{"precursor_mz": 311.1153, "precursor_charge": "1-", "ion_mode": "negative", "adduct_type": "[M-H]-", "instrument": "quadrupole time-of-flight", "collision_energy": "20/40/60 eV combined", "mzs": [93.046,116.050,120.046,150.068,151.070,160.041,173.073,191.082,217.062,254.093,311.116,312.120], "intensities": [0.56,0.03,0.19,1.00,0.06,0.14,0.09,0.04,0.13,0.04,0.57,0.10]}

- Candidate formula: C16H16N4O3
- Which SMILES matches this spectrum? O=C(CNC(=O)c1ccccc1)NCC(=O)Nc1cccnc1
